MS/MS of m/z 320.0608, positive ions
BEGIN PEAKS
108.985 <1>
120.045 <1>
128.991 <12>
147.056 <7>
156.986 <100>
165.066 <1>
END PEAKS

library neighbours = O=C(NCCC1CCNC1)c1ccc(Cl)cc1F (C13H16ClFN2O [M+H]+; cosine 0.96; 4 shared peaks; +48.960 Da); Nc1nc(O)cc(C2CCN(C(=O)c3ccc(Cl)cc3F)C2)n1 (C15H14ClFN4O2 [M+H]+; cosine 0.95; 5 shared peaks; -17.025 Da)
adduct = [M+H]+
neutral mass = 319.0524
formula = C15H11ClFN3O2
fragments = 156.986 C7H3ClFO+; 128.991 C6H3ClF+
groups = amide; benzene ring; furan; pyrimidine; aryl fluoride; aryl chloride
smiles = Cc1oc2ncnc(NC(=O)c3ccc(F)cc3Cl)c2c1C
instrument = Bruker timsTOF Pro 2
collision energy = 40 eV
